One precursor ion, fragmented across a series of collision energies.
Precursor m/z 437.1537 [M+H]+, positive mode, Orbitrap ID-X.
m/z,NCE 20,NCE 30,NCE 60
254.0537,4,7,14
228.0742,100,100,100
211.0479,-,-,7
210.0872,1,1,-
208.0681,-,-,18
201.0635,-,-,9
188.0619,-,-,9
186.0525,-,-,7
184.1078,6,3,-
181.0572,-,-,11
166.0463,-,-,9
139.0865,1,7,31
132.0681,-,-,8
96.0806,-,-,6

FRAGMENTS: 254.0537 C11H7F3N3O+; 228.0742 C10H9F3N3+; 208.0681 C10H8F2N3+; 139.0865 C7H11N2O+
FORMULA: C19H19F3N6O3
SMILES: O=C(NCC1CCCC12NC(=O)NC2=O)Nc1ccn(-c2cccc(C(F)(F)F)c2)n1
